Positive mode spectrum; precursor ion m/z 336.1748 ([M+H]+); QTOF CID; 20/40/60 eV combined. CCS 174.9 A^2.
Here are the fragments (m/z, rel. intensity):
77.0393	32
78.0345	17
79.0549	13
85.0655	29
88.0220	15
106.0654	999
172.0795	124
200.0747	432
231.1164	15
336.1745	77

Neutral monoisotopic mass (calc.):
335.1667
m/z 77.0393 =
C6H5+
Identify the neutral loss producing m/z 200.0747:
C8H12N2
Chemical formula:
C17H25N3O2S
What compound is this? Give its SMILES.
CN(CCc1ccncc1)C(=O)C1CSCN1C(=O)C(C)(C)C
